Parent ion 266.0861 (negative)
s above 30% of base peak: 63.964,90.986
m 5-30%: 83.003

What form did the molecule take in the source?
[M-H]-
Formula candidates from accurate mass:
C11H11F2N5O (+0.8 ppm), C13H17NO3S (+1.7 ppm), C7H18N5O2PS (+5.6 ppm); 16 CHNOPSFCl formulas within 10 ppm
Predicted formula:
C13H17NO3S
functional_groups:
amide; sulfone; benzene ring
Enter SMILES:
c1(CCNC(=O)C2CCS(=O)(=O)C2)ccccc1
Instrument:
Bruker timsTOF Pro 2
Collision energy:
60 eV
Collision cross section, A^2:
164.8
